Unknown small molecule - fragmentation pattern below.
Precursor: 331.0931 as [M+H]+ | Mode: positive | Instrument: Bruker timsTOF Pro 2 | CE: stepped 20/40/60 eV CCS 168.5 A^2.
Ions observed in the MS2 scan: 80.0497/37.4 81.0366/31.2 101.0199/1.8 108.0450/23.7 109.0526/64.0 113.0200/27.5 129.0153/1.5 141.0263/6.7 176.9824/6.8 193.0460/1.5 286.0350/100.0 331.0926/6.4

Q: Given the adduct [M+H]+, what is the neutral mass? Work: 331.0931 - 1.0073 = 330.0858 Da.
With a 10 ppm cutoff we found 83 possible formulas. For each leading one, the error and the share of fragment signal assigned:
C17H18N2OS2 -0.7 ppm, 99%
C9H11F5N6O2 -1.6 ppm, 100%
C14H16F2N2O3S +2.6 ppm, 100%
C10H15F4N4O2P -3.2 ppm, 100%
C14H19FN2O2S2 -4.2 ppm, 100%
Tie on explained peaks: C14H16F2N2O3S vs C9H11F5N6O2. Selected C14H16F2N2O3S at +2.6 ppm, RDBE 7.
Key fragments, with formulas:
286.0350 C12H10F2NO3S+, loss of dimethylamine or ethylamine (C2H7N)
176.9824 C6H3F2O2S+, loss of C8H14N2O
113.0200 C6H3F2+, loss of C8H14N2O3S
109.0526 C6H7NO+, loss of C8H10F2NO2S
80.0497 C5H6N+, loss of C9H11F2NO3S
Product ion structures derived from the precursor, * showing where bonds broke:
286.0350 *C(CNS(=O)(=O)c1cc(F)ccc1F)c1ccco1
176.9824 *S(=O)(=O)c1cc(F)ccc1F
113.0200 *c1cc(F)ccc1F
Compound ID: N-[2-(dimethylamino)-2-(furan-2-yl)ethyl]-2,5-difluorobenzene-1-sulfonamide; molecular formula C14H16F2N2O3S; SMILES c1c(F)ccc(F)c1S(=O)(=O)NCC(c1ccco1)N(C)C
